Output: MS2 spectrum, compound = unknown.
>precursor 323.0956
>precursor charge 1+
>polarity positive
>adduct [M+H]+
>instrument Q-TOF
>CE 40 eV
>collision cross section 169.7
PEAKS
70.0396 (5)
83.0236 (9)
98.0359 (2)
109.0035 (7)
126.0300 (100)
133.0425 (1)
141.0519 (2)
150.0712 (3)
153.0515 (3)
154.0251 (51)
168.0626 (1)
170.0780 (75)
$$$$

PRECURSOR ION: C14H13F2N4O3+
FORMULA: C14H12F2N4O3
RDBE: 10
SMILES: Nc1c(C(=O)N2CCc3c(F)ccc(F)c3C2)[nH]c(=O)[nH]c1=O
